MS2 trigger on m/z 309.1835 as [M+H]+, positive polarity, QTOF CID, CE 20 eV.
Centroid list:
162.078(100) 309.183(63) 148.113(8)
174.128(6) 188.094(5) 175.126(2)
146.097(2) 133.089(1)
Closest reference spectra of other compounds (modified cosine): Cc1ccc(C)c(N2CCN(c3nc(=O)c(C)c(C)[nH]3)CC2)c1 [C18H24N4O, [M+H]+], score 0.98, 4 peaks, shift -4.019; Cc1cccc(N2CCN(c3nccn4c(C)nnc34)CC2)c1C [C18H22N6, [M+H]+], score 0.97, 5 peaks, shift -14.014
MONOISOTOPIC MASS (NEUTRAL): 308.1749
Formulas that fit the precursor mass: C14H21FN6O (+0.4 ppm), C17H20N6 (+4.1 ppm), C9H24N8O2S (+6.3 ppm), C14H24N6S (-6.8 ppm); 23 CHNOPSFCl formulas within 10 ppm
Suggest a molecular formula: C17H20N6
MS2 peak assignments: 174.128 C12H16N+, 162.078 C7H8N5+, 148.113 C10H14N+
List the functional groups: aniline nitrogen; benzene ring; piperazine
Translate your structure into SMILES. Cc1cccc(N2CCN(c3nccn4cnnc34)CC2)c1C
